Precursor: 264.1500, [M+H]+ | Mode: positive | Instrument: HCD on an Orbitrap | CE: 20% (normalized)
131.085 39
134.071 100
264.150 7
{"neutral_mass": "263.1422", "formula": "C17H17N3", "class": "Benzenoids > Tetralins", "smiles": "C1CCc2ccccc2C1Nc1nc2ccccc2[nH]1"}
